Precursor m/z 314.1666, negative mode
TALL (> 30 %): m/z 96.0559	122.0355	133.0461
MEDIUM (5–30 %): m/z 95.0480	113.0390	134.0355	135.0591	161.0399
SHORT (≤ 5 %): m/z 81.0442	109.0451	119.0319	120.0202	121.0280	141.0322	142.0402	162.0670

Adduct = [M-H]-
Candidate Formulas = C10H26FN5O3S (-0.5 ppm), C18H22FN3O (-2.6 ppm), C20H26ClN (-4.8 ppm); 23 CHNOPSFCl formulas within 10 ppm
Formula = C18H22FN3O
Smiles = Cc1cc(NC(=O)C2CC2c2ccc(F)cc2)n(C(C)(C)C)n1
Instrument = Bruker timsTOF Pro 2
Collision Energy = 60 eV
Ccs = 196.1
